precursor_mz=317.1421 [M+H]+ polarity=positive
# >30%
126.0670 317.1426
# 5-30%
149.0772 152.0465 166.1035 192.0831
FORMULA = C16H17FN4O2
FRAGMENTS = 192.0831 C11H11FNO+; 166.1035 C10H13FN+; 152.0465 C6H6N3O2+; 149.0772 C10H10F+
SMILES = c1cc(C2CCCN2C(=O)Nc2ccc(OC)nn2)ccc1F
NAME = 2-(4-fluorophenyl)-N-(6-methoxypyridazin-3-yl)pyrrolidine-1-carboxamide
INSTRUMENT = Bruker timsTOF Pro 2
COLLISION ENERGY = 20 eV
CCS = 170.7
